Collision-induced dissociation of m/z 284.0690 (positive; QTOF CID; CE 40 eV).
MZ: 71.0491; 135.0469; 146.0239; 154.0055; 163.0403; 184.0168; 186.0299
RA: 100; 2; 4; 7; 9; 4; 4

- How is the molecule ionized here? [M+H]+
- Neutral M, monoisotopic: 283.0611
- Determine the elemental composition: C13H14ClNO4
- Rings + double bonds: 7
- Give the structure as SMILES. COC(=O)c1ccc(Cl)c(NC(=O)C2CCCO2)c1
